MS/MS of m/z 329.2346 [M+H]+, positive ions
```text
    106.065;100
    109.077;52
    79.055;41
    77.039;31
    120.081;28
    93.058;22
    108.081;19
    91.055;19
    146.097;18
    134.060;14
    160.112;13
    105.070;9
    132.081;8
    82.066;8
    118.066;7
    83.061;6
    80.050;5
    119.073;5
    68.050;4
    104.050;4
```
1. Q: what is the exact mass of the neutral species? 328.2263
2. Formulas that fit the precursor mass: C11H30ClFN8 (+2.2 ppm), C18H33ClN2O (-2.5 ppm), C19H28N4O (+3.1 ppm), C18H32O5 (+7.2 ppm); 13 CHNOPSFCl formulas within 10 ppm
3. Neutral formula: C19H28N4O
4. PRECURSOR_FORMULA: C19H29N4O+
5. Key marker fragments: 77.039 = phenyl
6. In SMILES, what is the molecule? Cc1c(NCC(C)(C)C)cccc1C(=O)NCCc1cnn(C)c1
7. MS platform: Bruker timsTOF Pro 2
8. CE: 60 eV
9. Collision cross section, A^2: 193.0
